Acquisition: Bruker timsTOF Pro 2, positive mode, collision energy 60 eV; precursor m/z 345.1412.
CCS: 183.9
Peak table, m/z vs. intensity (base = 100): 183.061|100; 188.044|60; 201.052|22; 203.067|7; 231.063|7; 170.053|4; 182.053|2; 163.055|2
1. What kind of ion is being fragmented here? [M+H]+
2. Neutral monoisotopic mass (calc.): 344.1336
3. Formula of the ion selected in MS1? C19H19F2N2O2+
4. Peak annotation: 203.067 C13H9F2+; 201.052 C13H7F2+; 188.044 C12H6F2+
5. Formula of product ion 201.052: C13H7F2+
6. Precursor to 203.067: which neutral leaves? C6H10N2O2
7. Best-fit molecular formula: C19H18F2N2O2
8. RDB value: 11
9. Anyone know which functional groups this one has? amide, benzene ring, pyrrolidine, aryl fluoride
10. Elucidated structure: Cc1cc(F)ccc1-c1ccc(C(=O)N2CCC(C(N)=O)C2)cc1F
